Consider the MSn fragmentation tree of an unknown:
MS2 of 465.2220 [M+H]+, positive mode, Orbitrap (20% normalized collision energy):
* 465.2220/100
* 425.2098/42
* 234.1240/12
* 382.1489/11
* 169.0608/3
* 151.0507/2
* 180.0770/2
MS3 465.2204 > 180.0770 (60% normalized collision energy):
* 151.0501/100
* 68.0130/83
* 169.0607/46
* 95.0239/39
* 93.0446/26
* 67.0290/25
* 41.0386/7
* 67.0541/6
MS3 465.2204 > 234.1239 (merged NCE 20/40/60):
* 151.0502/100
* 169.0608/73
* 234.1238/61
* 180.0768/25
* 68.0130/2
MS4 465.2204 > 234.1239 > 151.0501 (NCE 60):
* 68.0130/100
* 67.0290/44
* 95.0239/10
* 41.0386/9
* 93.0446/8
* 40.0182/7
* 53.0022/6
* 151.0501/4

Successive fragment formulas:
C22H28F3N6O2+ -(C14H18F3N3)-> C8H10N3O2+
C22H28F3N6O2+ -(C10H12F3N3)-> C12H16N3O2+ -(C5H9N)-> C7H7N2O2+
Which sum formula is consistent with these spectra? C22H27F3N6O2
Annotation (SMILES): O=C(c1cc2n(n1)CCCO2)N1CCC(N2CCN(c3ccc(C(F)(F)F)cn3)CC2)CC1
